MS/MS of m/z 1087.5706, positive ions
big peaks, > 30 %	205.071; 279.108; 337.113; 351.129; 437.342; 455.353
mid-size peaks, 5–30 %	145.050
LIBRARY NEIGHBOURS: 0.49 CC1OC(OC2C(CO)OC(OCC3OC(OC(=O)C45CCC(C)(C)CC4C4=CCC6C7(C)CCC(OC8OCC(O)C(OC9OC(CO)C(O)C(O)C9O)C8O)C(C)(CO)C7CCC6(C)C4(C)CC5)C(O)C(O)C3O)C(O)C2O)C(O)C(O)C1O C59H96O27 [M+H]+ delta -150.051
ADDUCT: [M+H]+
FORMULA: C54H86O22
PRECURSOR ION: C54H87O22+
FRAGMENTS: 455.353 C30H47O3+; 437.342 C30H45O2+; 337.113 C13H21O10+; 279.108 C11H19O8+; 205.071 C8H13O6+
SMILES: CC(=O)OC1C(O)COC(OC2C(C)OC(OC3C(OC4C(OC5CCC6(C)C(CCC7(C)C6CC=C6C8CC(C)(C)CCC8(C(=O)O)CCC67C)C5(C)CO)OC(CO)C(O)C4O)OCC(O)C3O)C(O)C2O)C1O
INSTRUMENT: Orbitrap ID-X
COLLISION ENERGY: NCE 15
